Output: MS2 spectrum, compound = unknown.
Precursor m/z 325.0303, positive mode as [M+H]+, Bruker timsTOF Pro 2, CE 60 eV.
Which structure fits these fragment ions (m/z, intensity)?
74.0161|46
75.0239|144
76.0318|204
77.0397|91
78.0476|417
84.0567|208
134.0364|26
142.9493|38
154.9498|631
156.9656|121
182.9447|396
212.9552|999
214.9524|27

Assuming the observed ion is [M+H]+, M is 325.0303 - 1.0073 = 324.0230 Da.
Allowing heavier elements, C12H13BrN4O2 fits at +2.6 ppm (RDBE 8).
How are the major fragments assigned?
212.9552 C8H6BrO2+, loss of C4H8N4
182.9447 C7H4BrO+, loss of C5H10N4O
154.9498 C6H4Br+, loss of C6H10N4O2
84.0567 C3H6N3+, loss of C9H8BrNO2
78.0476 C6H6+, loss of C6H8BrN4O2
76.0318 C6H4+, loss of C6H10BrN4O2
75.0239 C6H3+, loss of C6H11BrN4O2
Substructures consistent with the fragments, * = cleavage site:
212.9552 *Cc1cc(Br)c2c(c1)OCO2
84.0567 *c1nncn1C
Output: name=[(7-bromo-1,3-dioxaindan-5-yl)methyl][(4-methyl-4H-1,2,4-triazol-3-yl)methyl]amine; formula=C12H13BrN4O2; smiles=Cn1cnnc1CNCc1cc(Br)c2c(c1)OCO2
